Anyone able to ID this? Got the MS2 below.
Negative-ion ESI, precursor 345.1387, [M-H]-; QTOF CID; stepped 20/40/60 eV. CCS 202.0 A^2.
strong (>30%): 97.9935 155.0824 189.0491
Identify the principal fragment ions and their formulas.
189.0491 C10H9N2S-; 155.0824 C7H11N2O2-; 97.9935 C3H2N2S-
Chemical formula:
C17H22N4O2S
What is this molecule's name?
3-{[(4-benzyl-1,3-thiazol-2-yl)carbamoyl]amino}-N,2,2-trimethylpropanamide
Can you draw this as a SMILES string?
CNC(=O)C(C)(C)CNC(=O)Nc1nc(Cc2ccccc2)cs1
